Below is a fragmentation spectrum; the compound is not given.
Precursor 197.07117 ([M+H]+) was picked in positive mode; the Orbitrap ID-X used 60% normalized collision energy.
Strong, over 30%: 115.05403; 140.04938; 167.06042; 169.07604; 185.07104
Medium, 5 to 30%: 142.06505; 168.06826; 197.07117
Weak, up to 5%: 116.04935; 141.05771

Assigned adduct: [M+H]+. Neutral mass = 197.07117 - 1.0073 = 196.0639 Da.
Q: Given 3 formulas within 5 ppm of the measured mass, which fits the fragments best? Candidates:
C4H10ClFN6 -0.3 ppm, 26%
C12H8N2O +1.2 ppm, 100%
C9H9FN2O2 -4.7 ppm, 18%
Unlike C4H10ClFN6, C12H8N2O can explain m/z 167.06042, namely as C11H7N2+.
Selected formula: C12H8N2O (error +1.2 ppm, RDBE 10).
My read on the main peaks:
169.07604 C11H9N2+, loss of carbon monoxide (CO)
168.06826 C11H8N2+, loss of CHO
167.06042 C11H7N2+, loss of formaldehyde (CH2O)
These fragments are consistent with 9H-pyrido[3,4-b]indole-1-carbaldehyde, C12H8N2O (O=Cc1nccc2c1[nH]c1ccccc12).
Anyone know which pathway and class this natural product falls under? Alkaloids > Tryptophan alkaloids
